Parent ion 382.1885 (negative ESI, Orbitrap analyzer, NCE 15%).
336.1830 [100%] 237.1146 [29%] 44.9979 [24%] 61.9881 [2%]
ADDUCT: [M+HCOO]-
FORMULA: C19H23N5O
FRAGMENTS: 336.1830 C19H22N5O-, 237.1146 C14H13N4-
GROUPS: amide; benzene ring; pyrimidine
SMILES: CCCCNC(=O)Cc1c(C)nc2nc(-c3ccccc3)nn2c1C
NAME: N-BUTYL-2-{5,7-DIMETHYL-2-PHENYL-[1,2,4]TRIAZOLO[1,5-A]PYRIMIDIN-6-YL}ACETAMIDE
